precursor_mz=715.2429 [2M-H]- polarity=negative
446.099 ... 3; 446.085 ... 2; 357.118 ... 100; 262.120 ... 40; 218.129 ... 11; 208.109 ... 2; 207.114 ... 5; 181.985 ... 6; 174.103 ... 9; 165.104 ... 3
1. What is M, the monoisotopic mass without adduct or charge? 358.1253
2. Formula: C15H17F3N4O3
3. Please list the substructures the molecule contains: amide, pyrazole, trifluoromethyl
4. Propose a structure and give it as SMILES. C(F)(F)(F)c1cc(CNC(=O)c2c3c(nn2C)C(C)OC(C)C3)on1
5. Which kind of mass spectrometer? Bruker timsTOF Pro 2
6. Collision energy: stepped 20/40/60 eV
7. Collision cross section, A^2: 249.3
